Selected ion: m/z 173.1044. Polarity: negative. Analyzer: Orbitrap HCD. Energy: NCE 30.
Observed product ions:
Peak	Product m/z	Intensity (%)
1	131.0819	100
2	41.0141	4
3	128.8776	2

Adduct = [M-H]-
Candidate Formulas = C6H14N4O2 (0.0 ppm)
Formula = C6H14N4O2
Fragments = 41.0141 CHN2-
Class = Organic acids and derivatives > Carboxylic acids and derivatives > Amino acids, peptides, and analogues
Np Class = Amino acids and Peptides / Small peptides / Aminoacids
Groups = carboxylic acid; primary amine; guanidine
Smiles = NC(N)=NCCCC(N)C(=O)O
Name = Arginine
Reported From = Caenorhabditis elegans, Streptomyces clavuligerus, Pinus ponderosa, among others
